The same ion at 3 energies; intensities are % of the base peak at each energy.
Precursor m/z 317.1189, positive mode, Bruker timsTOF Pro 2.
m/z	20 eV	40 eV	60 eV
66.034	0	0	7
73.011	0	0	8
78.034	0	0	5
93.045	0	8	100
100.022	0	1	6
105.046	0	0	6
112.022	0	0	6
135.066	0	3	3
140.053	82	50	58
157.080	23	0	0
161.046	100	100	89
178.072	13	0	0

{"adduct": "[M+H]+", "fragments": "178.072 C7H8N5O+; 161.046 C7H5N4O+; 157.080 C7H13N2S+; 140.053 C7H10NS+", "formula": "C14H16N6OS", "name": "3-[2-(4-methyl-1,3-thiazol-2-yl)propan-2-yl]-1-{[1,2,4]triazolo[4,3-a]pyridin-3-yl}urea", "smiles": "c1ccn2c(NC(=O)NC(C)(C)c3nc(C)cs3)nnc2c1"}
